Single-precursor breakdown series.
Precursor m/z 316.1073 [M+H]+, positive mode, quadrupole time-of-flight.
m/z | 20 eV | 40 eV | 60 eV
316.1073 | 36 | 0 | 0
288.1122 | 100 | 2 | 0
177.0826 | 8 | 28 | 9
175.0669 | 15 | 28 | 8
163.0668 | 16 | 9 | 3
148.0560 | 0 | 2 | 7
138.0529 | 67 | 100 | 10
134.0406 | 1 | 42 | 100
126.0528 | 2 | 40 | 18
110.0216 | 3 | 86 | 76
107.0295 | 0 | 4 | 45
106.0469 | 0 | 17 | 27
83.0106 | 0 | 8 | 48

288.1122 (C13H14F4N3+) rules the low-energy spectrum, and 134.0406 (C8H5FN+) rules the high-energy one.
1. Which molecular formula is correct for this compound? C14H13F4N3O
2. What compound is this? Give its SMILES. N#Cc1ccc(F)cc1CN1CCN(CC(F)(F)F)C(=O)C1
